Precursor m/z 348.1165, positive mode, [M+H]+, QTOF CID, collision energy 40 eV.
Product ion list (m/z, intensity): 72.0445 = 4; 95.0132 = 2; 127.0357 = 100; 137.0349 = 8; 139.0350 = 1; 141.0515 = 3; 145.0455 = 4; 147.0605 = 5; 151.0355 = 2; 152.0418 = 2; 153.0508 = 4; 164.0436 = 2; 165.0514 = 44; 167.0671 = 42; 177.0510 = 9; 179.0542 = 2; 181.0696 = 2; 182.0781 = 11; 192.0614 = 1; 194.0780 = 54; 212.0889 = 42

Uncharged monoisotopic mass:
347.1081
Can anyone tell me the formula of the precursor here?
C17H16F2N3O3+
Which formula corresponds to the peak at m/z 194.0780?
C11H10F2N+
Neutral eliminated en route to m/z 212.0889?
C6H4N2O2
Molecular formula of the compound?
C17H15F2N3O3
Ring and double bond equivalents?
11
What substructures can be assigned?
alcohol; tertiary amine; benzene ring; pyrrolidine; furan; aryl fluoride
Can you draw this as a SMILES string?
OC1CC(c2ccc(F)c(F)c2)N(Cc2nnc(-c3ccco3)o2)C1
